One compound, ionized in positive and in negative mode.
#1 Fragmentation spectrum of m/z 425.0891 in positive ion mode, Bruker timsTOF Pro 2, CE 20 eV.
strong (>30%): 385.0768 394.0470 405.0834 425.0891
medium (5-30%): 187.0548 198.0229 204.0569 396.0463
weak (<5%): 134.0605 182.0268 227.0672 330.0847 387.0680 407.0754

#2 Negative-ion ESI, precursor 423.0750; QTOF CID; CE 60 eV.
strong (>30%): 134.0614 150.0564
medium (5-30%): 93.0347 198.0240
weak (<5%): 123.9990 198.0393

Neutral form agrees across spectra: 424.0818 from 425.0891 as [M+H]+; 424.0823 from 423.0750 as [M-H]-.
FORMULA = C18H15F3N4O3S
FRAGMENTS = from the [M+H]+ precursor, 405.0834 C18H15F2N4O3S+; 394.0470 C17H11F3N3O3S+; 385.0768 C18H14FN4O3S+; 198.0229 C8H8NO3S+
SMILES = CNC(=O)c1ccc(S(=O)(=O)Nc2cnn(-c3ccccc3)c2C(F)(F)F)cc1
